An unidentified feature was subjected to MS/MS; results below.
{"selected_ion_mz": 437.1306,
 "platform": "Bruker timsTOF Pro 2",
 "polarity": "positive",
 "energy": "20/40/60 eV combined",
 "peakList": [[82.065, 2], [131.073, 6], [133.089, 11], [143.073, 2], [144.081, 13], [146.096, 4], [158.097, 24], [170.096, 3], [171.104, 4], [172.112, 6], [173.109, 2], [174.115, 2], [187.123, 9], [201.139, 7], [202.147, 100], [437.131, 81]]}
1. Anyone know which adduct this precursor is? [M+H]+
2. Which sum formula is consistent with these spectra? C21H25ClN2O4S
3. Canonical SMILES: c1(OC)cc(S(=O)(=O)N2c3ccc(C)cc3C3CN(C)CCC32)c(Cl)cc1OC
